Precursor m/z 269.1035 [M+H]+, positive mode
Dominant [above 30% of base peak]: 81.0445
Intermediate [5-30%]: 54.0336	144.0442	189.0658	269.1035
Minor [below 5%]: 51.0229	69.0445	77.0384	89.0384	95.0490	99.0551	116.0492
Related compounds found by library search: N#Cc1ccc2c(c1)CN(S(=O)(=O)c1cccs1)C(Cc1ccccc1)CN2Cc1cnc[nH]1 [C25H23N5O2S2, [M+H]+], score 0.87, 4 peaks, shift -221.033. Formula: C14H12N4O2. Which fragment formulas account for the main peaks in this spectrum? 189.0658 C10H9N2O2+, 144.0442 C9H6NO+, 81.0445 C4H5N2+, 54.0336 C3H4N+. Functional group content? amide; benzene ring; imidazole. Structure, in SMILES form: O=C(NCc1cnc[nH]1)c1cc(-c2ccccc2)no1. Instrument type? Orbitrap ID-X, MSn scans merged into one pseudo-MS2. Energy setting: merged NCE 20/30/40/60.
